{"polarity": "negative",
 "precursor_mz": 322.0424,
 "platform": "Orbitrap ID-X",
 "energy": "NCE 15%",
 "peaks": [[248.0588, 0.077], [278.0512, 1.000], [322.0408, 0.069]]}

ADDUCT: [M-H]-
FORMULA: C14H14ClN3O2S
CLASS: Thioethers / Aryl thioethers
SMILES: c1ccc(C)c(C)c1Nc1cc(Cl)nc(SCC(=O)O)n1
NAME: Pirinixic acid
